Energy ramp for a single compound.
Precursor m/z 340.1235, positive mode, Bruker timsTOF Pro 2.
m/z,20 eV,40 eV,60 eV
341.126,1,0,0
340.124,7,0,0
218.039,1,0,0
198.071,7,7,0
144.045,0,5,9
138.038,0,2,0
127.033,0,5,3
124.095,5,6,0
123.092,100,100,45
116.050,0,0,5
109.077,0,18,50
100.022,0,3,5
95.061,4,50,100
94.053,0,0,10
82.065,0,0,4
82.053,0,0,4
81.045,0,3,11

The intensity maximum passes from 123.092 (C7H11N2+) at low energy to 95.061 (C5H7N2+) at high energy.
1. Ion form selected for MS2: [M+H]+
2. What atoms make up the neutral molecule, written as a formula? C17H17N5OS
3. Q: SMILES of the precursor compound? CCn1nccc1CCSc1nnc(-c2c[nH]c3ccccc23)o1
